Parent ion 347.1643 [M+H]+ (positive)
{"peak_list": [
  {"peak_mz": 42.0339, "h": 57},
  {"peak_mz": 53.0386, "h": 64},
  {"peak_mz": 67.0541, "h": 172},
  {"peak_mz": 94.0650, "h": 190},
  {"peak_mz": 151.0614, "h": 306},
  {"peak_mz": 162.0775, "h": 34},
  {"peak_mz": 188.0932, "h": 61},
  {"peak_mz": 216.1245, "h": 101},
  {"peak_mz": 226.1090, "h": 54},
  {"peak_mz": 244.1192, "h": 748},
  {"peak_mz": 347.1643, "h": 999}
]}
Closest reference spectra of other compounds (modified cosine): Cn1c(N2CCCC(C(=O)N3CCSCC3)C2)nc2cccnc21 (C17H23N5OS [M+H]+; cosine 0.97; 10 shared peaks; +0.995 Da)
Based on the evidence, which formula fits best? C16H22N6OS
Proposed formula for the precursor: C16H23N6OS+
Give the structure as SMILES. n1cnc(N2CCCC(C(=O)N3CCSCC3)C2)c2cnn(C)c12
Q: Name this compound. 4-(1-{1-methyl-1H-pyrazolo[3,4-d]pyrimidin-4-yl}piperidine-3-carbonyl)thiomorpholine
Instrument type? Orbitrap ID-X
Which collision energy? NCE 20/45/60 merged
